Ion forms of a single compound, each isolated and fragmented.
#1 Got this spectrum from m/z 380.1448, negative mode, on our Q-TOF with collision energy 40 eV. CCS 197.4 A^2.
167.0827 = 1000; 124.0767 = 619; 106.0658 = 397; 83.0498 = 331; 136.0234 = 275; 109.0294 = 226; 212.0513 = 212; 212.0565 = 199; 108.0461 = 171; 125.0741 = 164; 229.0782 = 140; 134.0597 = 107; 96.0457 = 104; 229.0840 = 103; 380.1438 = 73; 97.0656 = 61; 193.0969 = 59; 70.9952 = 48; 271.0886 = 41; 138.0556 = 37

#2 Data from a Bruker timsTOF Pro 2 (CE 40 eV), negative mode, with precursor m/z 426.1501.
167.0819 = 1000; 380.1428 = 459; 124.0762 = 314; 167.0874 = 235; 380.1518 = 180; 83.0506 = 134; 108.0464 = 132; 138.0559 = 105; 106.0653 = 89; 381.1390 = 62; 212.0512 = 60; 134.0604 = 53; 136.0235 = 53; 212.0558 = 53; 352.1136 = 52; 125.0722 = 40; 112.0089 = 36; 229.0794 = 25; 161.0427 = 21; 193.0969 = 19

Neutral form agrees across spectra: 381.1521 from 380.1448 as [M-H]-, 381.1519 from 426.1501 as [M+HCOO]-.
What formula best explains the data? C21H23N3O2S. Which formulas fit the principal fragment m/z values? from the [M-H]- precursor, 167.0827 C8H11N2O2-; 136.0234 C7H6NS-; 124.0767 C7H10NO-; 106.0658 C7H8N-; 83.0498 C5H7O-. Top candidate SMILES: Cc1noc(C)c1CCC(=O)NC1CCCc2nc(-c3ccccc3)sc21.
